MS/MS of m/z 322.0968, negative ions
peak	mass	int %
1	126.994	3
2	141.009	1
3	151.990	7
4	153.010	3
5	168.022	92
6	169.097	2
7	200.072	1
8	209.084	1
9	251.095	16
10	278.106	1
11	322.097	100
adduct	[M-H]-
neutral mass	323.1037
candidate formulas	C15H18ClN3O3 (+1.3 ppm), C13H20ClF2N3S (+1.9 ppm), C9H18F4N3O3P (+5.8 ppm), C16H21NO2S2 (+8.4 ppm); 55 CHNOPSFCl formulas within 10 ppm
formula	C15H18ClN3O3
name	N'-(5-chloro-2,3-dihydro-1-benzofuran-3-yl)-N-{[(1s,3s)-3-aminocyclobutyl]methyl}ethanediamide
smiles	NC1CC(CNC(=O)C(=O)NC2COc3ccc(Cl)cc32)C1
instrument	Bruker timsTOF Pro 2
collision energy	20 eV
ccs	178.8
